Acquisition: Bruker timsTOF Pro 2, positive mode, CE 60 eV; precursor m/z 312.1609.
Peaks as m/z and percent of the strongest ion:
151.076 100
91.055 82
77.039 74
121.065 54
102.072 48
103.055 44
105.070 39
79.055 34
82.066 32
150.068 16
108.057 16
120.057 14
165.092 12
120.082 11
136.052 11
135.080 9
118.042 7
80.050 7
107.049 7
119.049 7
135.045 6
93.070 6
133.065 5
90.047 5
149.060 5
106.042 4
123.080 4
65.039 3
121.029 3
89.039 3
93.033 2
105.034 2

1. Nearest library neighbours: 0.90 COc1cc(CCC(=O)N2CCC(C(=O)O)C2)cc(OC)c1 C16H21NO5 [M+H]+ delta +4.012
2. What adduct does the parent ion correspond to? [M+H]+
3. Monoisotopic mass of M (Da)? 311.1533
4. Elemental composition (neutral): C16H22FNO4
5. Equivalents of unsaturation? 6
6. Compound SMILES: COc1cc(CCC(=O)N2CC(F)CC2CO)cc(OC)c1
7. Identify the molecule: 3-(3,5-dimethoxyphenyl)-1-[(2S,4S)-4-fluoro-2-(hydroxymethyl)pyrrolidin-1-yl]propan-1-one
